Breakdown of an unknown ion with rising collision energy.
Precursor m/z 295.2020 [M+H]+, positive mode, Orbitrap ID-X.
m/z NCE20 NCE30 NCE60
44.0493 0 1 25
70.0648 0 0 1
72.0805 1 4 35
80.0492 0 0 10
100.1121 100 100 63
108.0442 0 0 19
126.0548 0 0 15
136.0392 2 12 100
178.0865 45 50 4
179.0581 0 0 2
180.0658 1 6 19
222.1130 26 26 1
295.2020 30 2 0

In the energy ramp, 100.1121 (C6H14N+) starts as the base peak and 136.0392 (C7H6NO2+) ends as it.
FRAGMENTS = 222.1130 C12H16NO3+; 180.0658 C9H10NO3+; 178.0865 C10H12NO2+; 136.0392 C7H6NO2+; 126.0548 C6H8NO2+; 108.0442 C6H6NO+; 100.1121 C6H14N+; 80.0492 C5H6N+
FORMULA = C16H26N2O3
CLASS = Benzenoids > Benzene and substituted derivatives > Benzoic acids and derivatives
SMILES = CCCOc1ccc(C(=O)OCCN(CC)CC)cc1N
NAME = proparacaine
